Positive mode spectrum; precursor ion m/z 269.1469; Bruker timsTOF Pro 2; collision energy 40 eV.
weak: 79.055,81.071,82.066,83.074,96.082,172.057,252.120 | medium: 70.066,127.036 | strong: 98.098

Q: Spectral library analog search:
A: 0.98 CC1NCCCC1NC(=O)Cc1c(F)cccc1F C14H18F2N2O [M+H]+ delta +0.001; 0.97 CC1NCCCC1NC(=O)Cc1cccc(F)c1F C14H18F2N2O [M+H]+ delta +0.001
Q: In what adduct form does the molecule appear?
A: [M+H]+
Q: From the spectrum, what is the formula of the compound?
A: C14H18F2N2O
Q: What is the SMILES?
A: CC1NCCCC1NC(=O)Cc1ccc(F)cc1F
